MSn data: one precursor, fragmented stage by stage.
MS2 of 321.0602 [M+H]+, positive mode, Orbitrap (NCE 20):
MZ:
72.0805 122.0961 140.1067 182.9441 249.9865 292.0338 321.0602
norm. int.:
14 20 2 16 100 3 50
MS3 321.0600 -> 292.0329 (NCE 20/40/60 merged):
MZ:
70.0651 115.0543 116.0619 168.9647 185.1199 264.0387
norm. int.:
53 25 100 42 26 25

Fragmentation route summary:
C15H18BrN2O+ -(CH3N)-> C14H15BrNO+
{"formula": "C15H17BrN2O", "smiles": "O=C(NCC#CCN1CCCC1)c1ccc(Br)cc1"}
